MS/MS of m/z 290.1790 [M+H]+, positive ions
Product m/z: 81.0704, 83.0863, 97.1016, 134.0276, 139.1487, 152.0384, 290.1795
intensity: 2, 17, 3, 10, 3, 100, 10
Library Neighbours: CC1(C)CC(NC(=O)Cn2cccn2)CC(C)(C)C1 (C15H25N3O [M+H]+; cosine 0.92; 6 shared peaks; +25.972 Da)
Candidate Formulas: C14H25ClFN3 (-1.3 ppm), C14H27NO3S (+1.9 ppm), C9H22F3N5O2 (-2.9 ppm); 7 CHNOPSFCl formulas within 10 ppm
Formula: C14H27NO3S
Fragments: 152.0384 C4H10NO3S+, 134.0276 C4H8NO2S+, 83.0863 C6H11+
Smiles: CN(C(=O)CS(C)(=O)=O)C1CCC(C(C)(C)C)CC1
Instrument: Bruker timsTOF Pro 2
Collision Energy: 20 eV
Ccs: 173.7
